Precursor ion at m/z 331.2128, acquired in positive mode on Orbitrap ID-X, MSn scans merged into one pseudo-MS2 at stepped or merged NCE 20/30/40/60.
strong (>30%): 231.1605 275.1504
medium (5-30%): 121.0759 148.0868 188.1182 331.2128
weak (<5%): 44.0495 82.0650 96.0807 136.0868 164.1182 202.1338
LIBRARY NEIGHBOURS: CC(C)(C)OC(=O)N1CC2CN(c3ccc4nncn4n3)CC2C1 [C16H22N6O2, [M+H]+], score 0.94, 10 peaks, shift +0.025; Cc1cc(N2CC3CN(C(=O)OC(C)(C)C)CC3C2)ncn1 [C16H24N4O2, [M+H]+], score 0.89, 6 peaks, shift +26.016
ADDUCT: [M+H]+
CANDIDATE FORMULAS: C18H26N4O2 (-0.2 ppm), C13H29F3N4S (-3.0 ppm), C15H27FN4O3 (-3.6 ppm), C13H26F4N4O (+3.8 ppm); 12 CHNOPSFCl formulas within 5 ppm
FORMULA: C18H26N4O2
GROUPS: carbamate, pyrrolidine
SMILES: CC(C)(C)OC(=O)N1CC2CN(c3cc4c(nn3)CCC4)CC2C1
